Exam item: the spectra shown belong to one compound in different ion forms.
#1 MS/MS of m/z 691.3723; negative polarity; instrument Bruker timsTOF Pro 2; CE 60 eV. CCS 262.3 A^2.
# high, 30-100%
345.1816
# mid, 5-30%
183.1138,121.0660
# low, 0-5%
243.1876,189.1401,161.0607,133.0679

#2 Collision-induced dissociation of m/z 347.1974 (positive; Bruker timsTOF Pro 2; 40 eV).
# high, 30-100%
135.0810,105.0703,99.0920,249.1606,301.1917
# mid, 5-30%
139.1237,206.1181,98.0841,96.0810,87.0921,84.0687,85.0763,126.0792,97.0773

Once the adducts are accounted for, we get 346.1898 from 691.3723 as [2M-H]-; 346.1901 from 347.1974 as [M+H]+.
What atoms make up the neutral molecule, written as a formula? C19H26N2O4
Annotated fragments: from the [M+H]+ precursor, 301.1917 C18H25N2O2+, 249.1606 C14H21N2O2+, 135.0810 C9H11O+, 105.0703 C8H9+, 99.0920 C5H11N2+
Enter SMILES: c1c(C)cc(OCC(=O)N2CCN(C(C(=O)O)C3CC3)CC2)cc1C
